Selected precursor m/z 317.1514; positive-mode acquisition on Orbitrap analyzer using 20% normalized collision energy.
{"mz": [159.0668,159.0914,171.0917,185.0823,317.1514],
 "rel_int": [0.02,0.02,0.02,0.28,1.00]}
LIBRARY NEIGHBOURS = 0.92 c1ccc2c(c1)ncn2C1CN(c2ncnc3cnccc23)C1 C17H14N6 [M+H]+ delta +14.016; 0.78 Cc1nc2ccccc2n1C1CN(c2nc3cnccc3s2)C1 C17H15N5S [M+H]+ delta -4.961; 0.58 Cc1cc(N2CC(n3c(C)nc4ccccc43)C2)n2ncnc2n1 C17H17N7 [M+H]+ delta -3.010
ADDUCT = [M+H]+
FORMULA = C18H16N6
FRAGMENTS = 185.0823 C10H9N4+
SMILES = C1C(n2c(C)nc3ccccc32)CN1c1ncnc2ncccc12
